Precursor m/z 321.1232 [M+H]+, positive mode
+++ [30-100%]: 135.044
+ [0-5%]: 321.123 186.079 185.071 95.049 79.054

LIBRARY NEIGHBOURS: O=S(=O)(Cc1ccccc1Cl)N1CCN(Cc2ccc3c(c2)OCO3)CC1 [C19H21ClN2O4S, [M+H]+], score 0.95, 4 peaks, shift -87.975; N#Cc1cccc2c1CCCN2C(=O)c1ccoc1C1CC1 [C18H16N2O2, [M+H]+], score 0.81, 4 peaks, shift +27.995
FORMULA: C19H16N2O3
FRAGMENTS: 135.044 C8H7O2+
DIAGNOSTIC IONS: 135.044 = methylenedioxybenzyl or methoxybenzoyl
CLASS: Organoheterocyclic compounds > Isoquinolines and derivatives > Isoquinolones and derivatives
SMILES: c1ccc2c(=O)n3c(cc2c1)N(C(=O)c1ccccc1OC)CC3
INSTRUMENT: Orbitrap ID-X
COLLISION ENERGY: NCE 45%
